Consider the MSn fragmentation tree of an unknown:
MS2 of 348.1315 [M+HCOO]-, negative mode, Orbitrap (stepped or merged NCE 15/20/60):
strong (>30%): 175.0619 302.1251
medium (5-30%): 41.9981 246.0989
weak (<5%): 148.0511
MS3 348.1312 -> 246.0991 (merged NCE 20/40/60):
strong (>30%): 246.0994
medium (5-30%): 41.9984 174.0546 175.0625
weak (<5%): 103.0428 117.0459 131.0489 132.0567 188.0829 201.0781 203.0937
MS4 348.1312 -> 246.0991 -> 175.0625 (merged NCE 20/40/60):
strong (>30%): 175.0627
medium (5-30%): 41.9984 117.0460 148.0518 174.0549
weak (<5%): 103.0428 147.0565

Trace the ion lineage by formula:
C15H18N5O5- -(C4H6O3)-> C11H12N5O2- -(C3H5NO)-> C8H7N4O-
- Which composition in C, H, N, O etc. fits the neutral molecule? C14H17N5O3
- Molecular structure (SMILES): CCC(=O)NC(C)C(=O)Nc1cccc(-c2n[nH]c(=O)[nH]2)c1
